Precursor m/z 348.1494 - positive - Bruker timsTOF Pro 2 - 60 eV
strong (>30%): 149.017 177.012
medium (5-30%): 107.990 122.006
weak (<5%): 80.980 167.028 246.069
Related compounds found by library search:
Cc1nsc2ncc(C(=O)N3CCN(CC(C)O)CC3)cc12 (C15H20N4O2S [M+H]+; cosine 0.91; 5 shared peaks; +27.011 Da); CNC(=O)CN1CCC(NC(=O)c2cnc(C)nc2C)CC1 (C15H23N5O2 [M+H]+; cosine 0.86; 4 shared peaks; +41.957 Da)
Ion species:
[M+H]+
Candidate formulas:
C10H20F3N5O5 (+1.4 ppm), C16H21N5O2S (+1.5 ppm), C10H21ClF3N7O (-7.8 ppm), C14H20F3N5S (+8.6 ppm); 63 CHNOPSFCl formulas within 10 ppm
Formula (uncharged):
C16H21N5O2S
Structure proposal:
Cc1nsc2ncc(C(=O)N3CCN(CC(=O)N(C)C)CC3)cc12
Library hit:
N,N-dimethyl-2-(4-{3-methyl-[1,2]thiazolo[5,4-b]pyridine-5-carbonyl}piperazin-1-yl)acetamide
